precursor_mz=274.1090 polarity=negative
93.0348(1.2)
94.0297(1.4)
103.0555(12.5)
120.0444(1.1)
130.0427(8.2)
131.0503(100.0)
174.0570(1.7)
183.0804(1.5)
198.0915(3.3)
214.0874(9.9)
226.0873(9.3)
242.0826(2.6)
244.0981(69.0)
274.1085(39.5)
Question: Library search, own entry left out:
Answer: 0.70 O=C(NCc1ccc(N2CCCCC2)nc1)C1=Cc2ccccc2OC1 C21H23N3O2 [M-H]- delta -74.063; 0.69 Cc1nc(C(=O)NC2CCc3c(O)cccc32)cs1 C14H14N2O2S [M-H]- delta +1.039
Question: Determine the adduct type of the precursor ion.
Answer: [M-H]-
Question: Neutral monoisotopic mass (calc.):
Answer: 275.1158
Question: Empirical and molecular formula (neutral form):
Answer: C15H17NO4
Question: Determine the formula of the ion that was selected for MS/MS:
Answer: C15H16NO4-
Question: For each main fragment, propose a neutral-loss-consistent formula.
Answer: 244.0981 C14H14NO3-; 131.0503 C9H7O-; 103.0555 C8H7-
Question: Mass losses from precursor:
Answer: CH2O (formaldehyde) to 244.0981
Question: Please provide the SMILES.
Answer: O=C(NCC1(CO)COC1)C1=Cc2ccccc2OC1
Question: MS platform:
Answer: Bruker timsTOF Pro 2
Question: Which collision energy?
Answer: 20/40/60 eV combined
Question: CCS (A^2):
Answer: 166.4
